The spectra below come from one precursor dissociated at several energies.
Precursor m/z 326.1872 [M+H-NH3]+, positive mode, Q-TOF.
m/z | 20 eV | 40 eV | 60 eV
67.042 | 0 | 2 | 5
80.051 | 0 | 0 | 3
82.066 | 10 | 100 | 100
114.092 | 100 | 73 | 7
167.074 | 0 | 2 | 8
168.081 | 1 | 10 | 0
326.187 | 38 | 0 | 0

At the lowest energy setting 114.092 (C6H12NO+) is the base peak; at the highest, 82.066 (C5H8N+) is.
Fragments: 114.092 C6H12NO+; 82.066 C5H8N+
Formula: C19H26N4O2
Smiles: COC1CC(C(=O)NCc2cc(N(C)C)nc3ccccc23)N(C)C1
Name: (2S,4S)-N-{[2-(dimethylamino)quinolin-4-yl]methyl}-4-methoxy-1-methylpyrrolidine-2-carboxamide
